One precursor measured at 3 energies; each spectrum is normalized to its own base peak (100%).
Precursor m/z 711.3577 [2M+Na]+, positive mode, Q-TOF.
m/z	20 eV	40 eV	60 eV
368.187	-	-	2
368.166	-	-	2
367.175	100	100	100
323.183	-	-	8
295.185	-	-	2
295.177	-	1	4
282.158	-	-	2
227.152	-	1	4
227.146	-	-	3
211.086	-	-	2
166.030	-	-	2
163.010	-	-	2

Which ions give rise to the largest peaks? 367.175 C18H24N4NaO3+. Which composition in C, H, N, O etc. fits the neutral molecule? C18H24N4O3. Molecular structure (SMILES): Cc1nn(CC(=O)N2CCCN(Cc3ccccc3)CC2C)c(=O)o1.
